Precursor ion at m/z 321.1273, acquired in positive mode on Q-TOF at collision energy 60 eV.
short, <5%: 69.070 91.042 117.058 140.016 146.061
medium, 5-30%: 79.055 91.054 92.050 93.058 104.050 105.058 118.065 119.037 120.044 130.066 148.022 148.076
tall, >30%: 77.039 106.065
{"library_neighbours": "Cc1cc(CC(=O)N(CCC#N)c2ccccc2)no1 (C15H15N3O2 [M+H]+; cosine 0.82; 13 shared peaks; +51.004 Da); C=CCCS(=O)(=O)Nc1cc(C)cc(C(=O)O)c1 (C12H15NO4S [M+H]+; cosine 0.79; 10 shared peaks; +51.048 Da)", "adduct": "[M+H]+", "neutral_mass": "320.1195", "formula": "C16H20N2O3S", "rdbe": "8", "groups": "amide, sulfone, nitrile, benzene ring", "name": "N-(2-cyanoethyl)-2-(cyclopentanesulfonyl)-N-phenylacetamide", "smiles": "N#CCCN(C(=O)CS(=O)(=O)C1CCCC1)c1ccccc1"}
